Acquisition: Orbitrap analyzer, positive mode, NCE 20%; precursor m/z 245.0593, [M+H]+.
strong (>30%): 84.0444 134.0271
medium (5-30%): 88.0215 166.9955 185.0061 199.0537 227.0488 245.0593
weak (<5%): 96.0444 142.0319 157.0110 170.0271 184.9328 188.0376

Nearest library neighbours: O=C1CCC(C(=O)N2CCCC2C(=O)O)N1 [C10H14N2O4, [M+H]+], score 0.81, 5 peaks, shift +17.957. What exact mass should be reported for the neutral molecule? 244.0518. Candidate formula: C9H12N2O4S. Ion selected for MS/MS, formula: C9H13N2O4S+. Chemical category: Organic acids and derivatives > Carboxylic acids and derivatives > Amino acids, peptides, and analogues. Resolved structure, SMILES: O=C1CCC(C(=O)N2CSCC2C(=O)O)N1. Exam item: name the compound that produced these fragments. Pidotimod.
